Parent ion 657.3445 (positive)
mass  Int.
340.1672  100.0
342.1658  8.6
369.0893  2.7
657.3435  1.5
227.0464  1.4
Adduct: [2M+Na]+
Formula: C14H27N3O3S
Instrument: Bruker timsTOF Pro 2
Collision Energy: stepped 20/40/60 eV
Ccs: 256.1
